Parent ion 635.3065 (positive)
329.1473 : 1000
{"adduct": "[2M+Na]+", "formula": "C16H22N2O4", "fragments": "329.1473 C16H22N2NaO4+", "instrument": "Bruker timsTOF Pro 2", "collision_energy": "60 eV", "ccs": "244.0"}
